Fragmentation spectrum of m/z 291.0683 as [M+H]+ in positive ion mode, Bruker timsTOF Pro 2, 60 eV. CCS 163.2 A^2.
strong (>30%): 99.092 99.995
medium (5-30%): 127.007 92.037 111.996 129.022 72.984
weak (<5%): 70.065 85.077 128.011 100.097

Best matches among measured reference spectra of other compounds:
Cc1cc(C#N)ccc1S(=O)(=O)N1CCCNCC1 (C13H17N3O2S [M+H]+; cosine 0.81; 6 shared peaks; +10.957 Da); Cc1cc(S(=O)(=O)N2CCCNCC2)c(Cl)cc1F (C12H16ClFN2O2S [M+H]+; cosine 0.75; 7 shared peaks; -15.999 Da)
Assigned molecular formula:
C10H15ClN4O2S
Major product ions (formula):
99.092 C5H11N2+; 92.037 C5H4N2+; 70.065 C4H8N+
Substance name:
5-chloro-3-(1,4-diazepane-1-sulfonyl)pyridin-2-amine
SMILES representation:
Nc1ncc(Cl)cc1S(=O)(=O)N1CCCNCC1
